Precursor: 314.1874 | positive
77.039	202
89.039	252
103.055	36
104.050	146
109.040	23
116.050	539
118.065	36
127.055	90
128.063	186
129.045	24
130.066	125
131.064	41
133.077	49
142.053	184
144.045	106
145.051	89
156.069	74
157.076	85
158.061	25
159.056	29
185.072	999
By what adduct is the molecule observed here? [M+H]+. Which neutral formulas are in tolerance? C15H24FN3O3 (-0.1 ppm), C9H25FN7O2P (+3.1 ppm), C18H23N3O2 (+3.5 ppm), C14H29ClFNO3 (-6.0 ppm), C13H21F2N7 (-8.1 ppm); 26 CHNOPSFCl formulas within 10 ppm. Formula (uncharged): C18H23N3O2. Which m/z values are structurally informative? 77.039 = phenyl. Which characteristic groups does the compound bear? amide, benzene ring, pyrazole. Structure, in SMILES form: Cc1nn(-c2ccccc2)cc1C(=O)NCC1CCC(C)(C)O1. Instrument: Bruker timsTOF Pro 2. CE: 60 eV. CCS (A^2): 182.4.
